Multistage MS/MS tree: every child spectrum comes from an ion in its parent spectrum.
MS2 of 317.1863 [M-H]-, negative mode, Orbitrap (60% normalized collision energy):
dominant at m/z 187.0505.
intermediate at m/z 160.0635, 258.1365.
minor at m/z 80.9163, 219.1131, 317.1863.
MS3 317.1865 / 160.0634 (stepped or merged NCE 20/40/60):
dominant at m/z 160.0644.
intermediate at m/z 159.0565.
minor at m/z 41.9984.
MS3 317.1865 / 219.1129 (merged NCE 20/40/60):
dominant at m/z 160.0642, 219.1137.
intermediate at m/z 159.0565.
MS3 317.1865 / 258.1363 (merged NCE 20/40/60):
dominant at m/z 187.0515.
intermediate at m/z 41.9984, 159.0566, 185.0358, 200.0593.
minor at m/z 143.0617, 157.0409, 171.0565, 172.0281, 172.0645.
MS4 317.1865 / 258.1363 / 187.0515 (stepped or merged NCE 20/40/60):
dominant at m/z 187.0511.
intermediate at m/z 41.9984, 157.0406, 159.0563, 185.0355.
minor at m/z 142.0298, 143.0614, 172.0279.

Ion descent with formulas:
C18H25N2O3-, minus C9H17O2 gives C9H8N2O-
C18H25N2O3-, minus C6H10O gives C12H15N2O2-
C18H25N2O3-, minus C3H7O gives C15H18N2O2-, minus C5H11 gives C10H7N2O2-
{"formula": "C18H26N2O3", "smiles": "COCCN1C(=O)CCc2cc(NC(=O)CC(C)(C)C)ccc21", "name": "N-[1-(2-METHOXYETHYL)-2-OXO-1,2,3,4-TETRAHYDROQUINOLIN-6-YL]-3,3-DIMETHYLBUTANAMIDE"}
